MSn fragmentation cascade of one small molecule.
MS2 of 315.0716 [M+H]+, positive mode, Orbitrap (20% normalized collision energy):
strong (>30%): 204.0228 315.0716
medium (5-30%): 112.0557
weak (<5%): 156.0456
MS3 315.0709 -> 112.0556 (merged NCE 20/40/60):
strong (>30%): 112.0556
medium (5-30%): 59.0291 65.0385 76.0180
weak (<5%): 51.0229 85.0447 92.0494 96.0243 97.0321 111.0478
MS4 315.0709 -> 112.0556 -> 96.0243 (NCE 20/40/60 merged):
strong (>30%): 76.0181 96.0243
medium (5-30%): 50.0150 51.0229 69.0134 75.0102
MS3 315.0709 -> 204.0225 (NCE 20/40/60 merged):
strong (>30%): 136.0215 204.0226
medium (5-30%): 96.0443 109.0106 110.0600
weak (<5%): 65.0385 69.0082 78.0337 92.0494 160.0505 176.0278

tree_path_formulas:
C15H12FN4OS+ -(C9H5N3OS)-> C6H7FN+ -(CH4)-> C5H3FN+
C15H12FN4OS+ -(C6H6FN)-> C9H6N3OS+
{"formula": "C15H11FN4OS", "smiles": "Cc1cnc(C(=O)Nc2nc(-c3ccccn3)cs2)c(F)c1"}
